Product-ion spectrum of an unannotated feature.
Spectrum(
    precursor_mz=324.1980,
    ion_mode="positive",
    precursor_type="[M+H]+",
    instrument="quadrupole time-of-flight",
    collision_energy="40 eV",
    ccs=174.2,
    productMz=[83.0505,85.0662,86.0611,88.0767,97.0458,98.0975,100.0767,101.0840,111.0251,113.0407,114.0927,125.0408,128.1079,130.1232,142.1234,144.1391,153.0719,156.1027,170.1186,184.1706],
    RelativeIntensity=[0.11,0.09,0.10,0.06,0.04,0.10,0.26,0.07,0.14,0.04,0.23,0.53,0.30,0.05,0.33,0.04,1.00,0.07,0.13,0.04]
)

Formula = C18H26FNO3
Smiles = O(c1ccccc1F)C(CC)C(=O)N(C(C)C)C1CCOCC1
